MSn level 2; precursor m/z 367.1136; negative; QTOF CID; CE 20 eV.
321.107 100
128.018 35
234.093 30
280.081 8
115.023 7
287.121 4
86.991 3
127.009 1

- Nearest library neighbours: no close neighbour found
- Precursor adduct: [M+HCOO]-
- State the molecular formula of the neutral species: C16H19FN2O2S
- Molecular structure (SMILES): Cc1cc(CSC(C)C(=O)NCCc2ccc(F)cc2)on1
